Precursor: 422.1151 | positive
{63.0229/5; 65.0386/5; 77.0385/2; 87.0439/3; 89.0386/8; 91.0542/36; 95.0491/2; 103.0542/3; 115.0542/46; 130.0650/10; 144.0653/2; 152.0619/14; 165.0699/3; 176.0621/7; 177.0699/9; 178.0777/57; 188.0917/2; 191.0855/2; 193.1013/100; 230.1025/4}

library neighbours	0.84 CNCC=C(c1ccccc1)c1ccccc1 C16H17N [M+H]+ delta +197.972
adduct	[M+H]+
neutral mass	421.1072
candidate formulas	C16H22Cl2FN5O3 (-1.3 ppm), C20H18F3N3O2S (+1.5 ppm), C13H26F2N3O4PS2 (+1.9 ppm), C14H21Cl2F4N5O (+4.5 ppm); 104 CHNOPSFCl formulas within 5 ppm
formula	C20H18F3N3O2S
fragments	193.1013 C15H13+, 177.0699 C14H9+, 130.0650 C9H8N+, 115.0542 C9H7+, 91.0542 C7H7+
diagnostic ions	91.0542 = benzyl/tropylium
smiles	Cn1cc(S(=O)(=O)N2Cc3ccccc3C(c3ccccc3)C2)c(C(F)(F)F)n1
name	2-{[1-methyl-3-(trifluoromethyl)-1H-pyrazol-4-yl]sulfonyl}-4-phenyl-1,2,3,4-tetrahydroisoquinoline
instrument	Orbitrap ID-X, MSn scans merged into one pseudo-MS2
collision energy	NCE 20/30/40/60 merged
